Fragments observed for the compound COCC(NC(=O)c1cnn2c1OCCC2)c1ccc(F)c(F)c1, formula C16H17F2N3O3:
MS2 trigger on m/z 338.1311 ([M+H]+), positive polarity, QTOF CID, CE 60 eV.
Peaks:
Mz = [123.019, 151.051, 119.029, 139.036, 127.035]
intensity = [1.00, 0.20, 0.09, 0.06, 0.03]
